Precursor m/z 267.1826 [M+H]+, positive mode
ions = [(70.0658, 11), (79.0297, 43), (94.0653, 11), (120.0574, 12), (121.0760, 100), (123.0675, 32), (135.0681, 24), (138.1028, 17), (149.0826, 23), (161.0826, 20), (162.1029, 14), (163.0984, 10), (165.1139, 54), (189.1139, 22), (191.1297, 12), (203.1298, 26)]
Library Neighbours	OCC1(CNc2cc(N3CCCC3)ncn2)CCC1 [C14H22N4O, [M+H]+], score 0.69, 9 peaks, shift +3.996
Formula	C13H22N4O2
Precursor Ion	C13H23N4O2+
Groups	alcohol, methoxy, pyrrolidine, pyrimidine
Smiles	COCCC(CO)Nc1cc(N2CCCC2)ncn1
Instrument	Bruker timsTOF Pro 2
Collision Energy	60 eV
Ccs	164.6
